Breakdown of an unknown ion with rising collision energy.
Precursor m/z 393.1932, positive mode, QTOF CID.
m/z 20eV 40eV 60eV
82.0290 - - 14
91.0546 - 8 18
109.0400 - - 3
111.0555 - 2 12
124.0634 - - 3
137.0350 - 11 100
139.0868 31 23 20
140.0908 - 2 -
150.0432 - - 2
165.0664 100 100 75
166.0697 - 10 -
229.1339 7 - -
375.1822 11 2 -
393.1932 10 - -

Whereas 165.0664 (C8H9N2O2+) is the most intense fragment under gentle conditions, 137.0350 (C6H5N2O2+) prevails under harsh ones.
adduct	[M+H]+
formula	C22H24N4O3
smiles	CCn1ccc(=O)c(NC(=O)C2CCOC2c2cnn(Cc3ccccc3)c2)c1
